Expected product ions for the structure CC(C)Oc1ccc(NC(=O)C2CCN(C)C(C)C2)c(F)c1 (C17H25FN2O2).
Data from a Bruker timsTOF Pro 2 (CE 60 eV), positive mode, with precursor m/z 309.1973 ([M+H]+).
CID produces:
79.055 0.064 C6H7+ | 81.071 0.054 C6H9+ | 83.086 0.073 C6H11+ | 98.061 0.129 C5H8NO+ | 98.097 0.111 C6H12N+ | 99.025 0.148 | 107.074 0.167 | 108.082 0.352 | 112.113 0.274 C7H14N+ | 126.036 1.000 C6H5FNO+ | 138.037 0.073 C7H5FNO+ | 140.108 0.088 C8H14NO+
CCS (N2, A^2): 181.8
